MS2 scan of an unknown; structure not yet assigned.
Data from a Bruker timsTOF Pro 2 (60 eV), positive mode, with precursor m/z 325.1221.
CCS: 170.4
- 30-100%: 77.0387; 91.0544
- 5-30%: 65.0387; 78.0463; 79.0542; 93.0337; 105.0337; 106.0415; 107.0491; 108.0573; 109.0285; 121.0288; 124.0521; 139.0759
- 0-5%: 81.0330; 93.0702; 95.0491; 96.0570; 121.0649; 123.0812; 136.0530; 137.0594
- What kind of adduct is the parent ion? [M+H]+
- Identify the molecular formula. C15H20N2O4S
- Any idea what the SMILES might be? COc1cc(S(=O)(=O)n2ccnc2C(C)C)c(OC)cc1C
